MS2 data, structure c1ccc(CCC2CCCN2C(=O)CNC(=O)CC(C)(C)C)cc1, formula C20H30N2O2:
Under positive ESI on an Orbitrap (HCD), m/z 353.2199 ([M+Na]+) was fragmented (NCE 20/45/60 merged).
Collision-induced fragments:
    95.0602  6 (C5H7N2+)
    162.0919  7 (C10H12NO+)
    190.0864  9 (C11H12NO2+)
    213.1141  10 (C14H15NO+)
    225.1140  3
    353.2195  100 (C20H30N2NaO2+)
